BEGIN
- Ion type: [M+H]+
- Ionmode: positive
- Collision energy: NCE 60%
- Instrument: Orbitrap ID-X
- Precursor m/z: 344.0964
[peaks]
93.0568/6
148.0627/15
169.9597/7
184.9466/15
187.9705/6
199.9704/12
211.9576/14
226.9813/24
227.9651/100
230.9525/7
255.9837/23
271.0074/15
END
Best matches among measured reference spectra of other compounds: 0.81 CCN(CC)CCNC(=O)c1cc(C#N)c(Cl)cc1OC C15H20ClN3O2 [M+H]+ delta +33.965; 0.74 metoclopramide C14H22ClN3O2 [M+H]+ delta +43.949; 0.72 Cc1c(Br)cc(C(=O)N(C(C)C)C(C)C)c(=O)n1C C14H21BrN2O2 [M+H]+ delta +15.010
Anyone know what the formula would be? C14H22BrN3O2
Compound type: Aminophenyl ethers
Groups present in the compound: amide; methoxy; tertiary amine; aniline nitrogen; benzene ring; aryl bromide
Proposed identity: bromopride
Resolved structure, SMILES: CCN(CC)CCNC(=O)c1cc(Br)c(N)cc1OC
